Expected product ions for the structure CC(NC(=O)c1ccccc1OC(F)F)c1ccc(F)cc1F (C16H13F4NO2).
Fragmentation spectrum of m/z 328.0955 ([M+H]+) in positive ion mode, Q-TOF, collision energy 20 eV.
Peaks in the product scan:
121.030 31 C7H5O2+
141.052 100
148.040 3 C8H6NO2+
168.046 89 C8H7FNO2+
171.026 4 C8H5F2O2+
188.053 10 C8H8F2NO2+
308.089 2 C16H13F3NO2+
328.096 7 C16H14F4NO2+
